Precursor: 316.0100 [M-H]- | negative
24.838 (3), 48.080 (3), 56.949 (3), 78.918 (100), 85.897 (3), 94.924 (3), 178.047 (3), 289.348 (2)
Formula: C11H13BrFN3O2
Fragments: 78.918 Br-
Groups: amide; imide; aniline nitrogen; urea; benzene ring; aryl fluoride; aryl bromide
Name: 1-{2-[(5-bromo-4-fluoro-2-methylphenyl)amino]acetyl}-3-methylurea
Smiles: C(=O)(NC)NC(=O)CNc1cc(Br)c(F)cc1C
Instrument: Bruker timsTOF Pro 2
Collision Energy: 40 eV
Ccs: 172.7
